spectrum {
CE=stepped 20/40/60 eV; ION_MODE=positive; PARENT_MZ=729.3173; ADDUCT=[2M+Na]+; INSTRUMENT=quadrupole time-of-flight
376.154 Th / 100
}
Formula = C18H24FNO5
Precursor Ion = C36H48F2N2NaO10+
Fragments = 376.154 C18H24FNNaO5+
